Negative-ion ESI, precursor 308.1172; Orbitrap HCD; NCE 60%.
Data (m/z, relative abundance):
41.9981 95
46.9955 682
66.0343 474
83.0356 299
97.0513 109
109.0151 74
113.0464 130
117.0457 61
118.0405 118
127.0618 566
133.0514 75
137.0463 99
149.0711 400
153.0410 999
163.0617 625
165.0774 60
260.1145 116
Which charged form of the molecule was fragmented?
[M-H]-
Neutral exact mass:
309.1259
Best-matching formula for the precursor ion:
C13H18N5O2S-
Top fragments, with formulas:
163.0617 C7H7N4O-, 153.0410 C5H5N4O2-, 149.0711 C8H9N2O-, 127.0618 C4H7N4O-, 113.0464 C3H5N4O-, 83.0356 C2H3N4-, 66.0343 C4H4N-, 46.9955 CH3S-
Q: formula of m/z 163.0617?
C7H7N4O-
Going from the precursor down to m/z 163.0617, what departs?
C6H11NOS
Identify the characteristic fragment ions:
41.9981 = cyanate
Molecular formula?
C13H19N5O2S
What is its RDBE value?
7
What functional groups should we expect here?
amide; methoxy; thioether
What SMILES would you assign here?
COCc1nc(NC(=O)C(CCSC)n2cccc2)n[nH]1
